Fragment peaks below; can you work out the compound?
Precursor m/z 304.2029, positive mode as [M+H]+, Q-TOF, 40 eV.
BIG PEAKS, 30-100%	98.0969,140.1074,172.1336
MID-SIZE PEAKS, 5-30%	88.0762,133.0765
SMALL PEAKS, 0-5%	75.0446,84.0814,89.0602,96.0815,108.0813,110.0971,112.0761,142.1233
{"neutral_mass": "303.1947", "precursor_ion": "C17H26N3O2+", "fragments": "172.1336 C9H18NO2+, 142.1233 C8H16NO+, 140.1074 C8H14NO+, 133.0765 C8H9N2+, 108.0813 C7H10N+, 98.0969 C6H12N+, 88.0762 C4H10NO+, 84.0814 C5H10N+", "diagnostic_ions": "84.0814 = tetrahydropyridinium (piperidine type)", "formula": "C17H25N3O2", "rdbe": "7", "groups": "methoxy, tertiary amine, benzene ring, piperidine, imidazole", "smiles": "COC(CN1CCCCC1c1nc2ccccc2n1C)OC"}
